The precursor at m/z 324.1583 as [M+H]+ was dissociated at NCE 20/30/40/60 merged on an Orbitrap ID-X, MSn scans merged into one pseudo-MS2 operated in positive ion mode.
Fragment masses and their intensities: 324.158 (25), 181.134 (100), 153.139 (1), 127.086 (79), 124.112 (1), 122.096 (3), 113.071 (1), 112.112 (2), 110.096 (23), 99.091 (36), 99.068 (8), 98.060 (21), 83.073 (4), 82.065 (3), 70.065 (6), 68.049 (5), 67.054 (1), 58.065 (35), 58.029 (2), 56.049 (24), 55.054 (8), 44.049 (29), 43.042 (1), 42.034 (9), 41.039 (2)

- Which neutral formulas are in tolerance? C15H22ClN5O (-0.8 ppm), C18H23F2NS (-2.8 ppm), C14H26ClNO5 (+3.3 ppm), C20H21NO3 (-3.5 ppm), C12H23ClFN5O2 (-4.4 ppm); 19 CHNOPSFCl formulas within 5 ppm
- Identify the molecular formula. C15H22ClN5O
- Main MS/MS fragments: 181.134 C10H17N2O+, 127.086 C6H11N2O+, 99.091 C5H11N2+
- Anyone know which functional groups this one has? lactam; tertiary amine; piperidine; pyrimidine; aryl chloride
- Which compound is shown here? 3-{4-[(5-chloropyrimidin-2-yl)(methyl)amino]piperidin-1-yl}-1-methylpyrrolidin-2-one
- Give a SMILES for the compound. CN1CCC(N2CCC(N(C)c3ncc(Cl)cn3)CC2)C1=O
